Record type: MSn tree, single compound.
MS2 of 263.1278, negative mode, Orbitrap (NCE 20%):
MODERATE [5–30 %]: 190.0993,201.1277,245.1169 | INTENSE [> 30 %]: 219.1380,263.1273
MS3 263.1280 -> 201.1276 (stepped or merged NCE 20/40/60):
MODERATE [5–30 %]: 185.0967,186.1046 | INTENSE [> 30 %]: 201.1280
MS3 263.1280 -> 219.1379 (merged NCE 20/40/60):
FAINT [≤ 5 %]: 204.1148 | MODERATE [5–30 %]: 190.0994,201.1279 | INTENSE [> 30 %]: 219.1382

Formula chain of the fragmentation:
C15H19O4- -(CH2O3)-> C14H17O-
C15H19O4- -(CO2)-> C14H19O2-
In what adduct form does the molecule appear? [M-H]-
Which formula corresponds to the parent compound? C15H20O4
What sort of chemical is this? Lipids and lipid-like molecules > Prenol lipids > Terpene lactones
What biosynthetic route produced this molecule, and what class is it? Terpenoids; Sesquiterpenoids
Output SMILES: C=C1C(=O)OC2C1C(O)CC1(C)C(O)CC=C(C)C21
